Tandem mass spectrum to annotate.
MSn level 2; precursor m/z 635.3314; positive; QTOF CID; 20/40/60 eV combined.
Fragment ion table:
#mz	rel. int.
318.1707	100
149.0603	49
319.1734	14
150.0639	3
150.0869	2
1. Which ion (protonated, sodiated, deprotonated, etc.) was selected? [2M+H]+
2. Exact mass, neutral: 317.1627
3. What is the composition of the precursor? C36H47N2O8+
4. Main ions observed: 318.1707 C18H24NO4+, 149.0603 C9H9O2+
5. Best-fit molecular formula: C18H23NO4
6. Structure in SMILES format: COc1cc(C(=O)N2CCC(C(=O)O)C3CCCC32)ccc1C
